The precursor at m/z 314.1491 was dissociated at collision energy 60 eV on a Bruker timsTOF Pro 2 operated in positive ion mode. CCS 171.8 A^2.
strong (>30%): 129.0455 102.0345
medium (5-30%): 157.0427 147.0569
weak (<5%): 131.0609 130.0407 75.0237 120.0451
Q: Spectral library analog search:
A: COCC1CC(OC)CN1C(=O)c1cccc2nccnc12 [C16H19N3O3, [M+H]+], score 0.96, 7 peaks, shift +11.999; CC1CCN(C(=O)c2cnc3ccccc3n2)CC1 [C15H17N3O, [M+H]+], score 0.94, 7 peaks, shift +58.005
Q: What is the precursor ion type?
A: [M+H]+
Q: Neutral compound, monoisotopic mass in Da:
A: 313.1426
Q: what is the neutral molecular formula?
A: C17H19N3O3
Q: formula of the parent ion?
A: C17H20N3O3+
Q: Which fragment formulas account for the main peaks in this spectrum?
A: 131.0609 C8H7N2+, 129.0455 C8H5N2+
Q: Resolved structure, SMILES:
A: C1(CCC(=O)O)CCCN(C(=O)c2ccc3nccnc3c2)C1
Q: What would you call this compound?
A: 3-[1-(quinoxaline-6-carbonyl)piperidin-3-yl]propanoic acid
